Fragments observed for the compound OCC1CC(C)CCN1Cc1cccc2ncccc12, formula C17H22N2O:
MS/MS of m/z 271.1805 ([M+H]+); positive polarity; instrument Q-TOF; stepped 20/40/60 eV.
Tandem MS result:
113.0391 27 C9H5+
115.0546 164
128.1064 36 C7H14NO+
140.0508 29 C10H6N+
141.0584 160 C10H7N+
142.0653 999 C10H8N+
144.0816 90 C10H10N+
162.1023 41
271.1797 128 C17H23N2O+
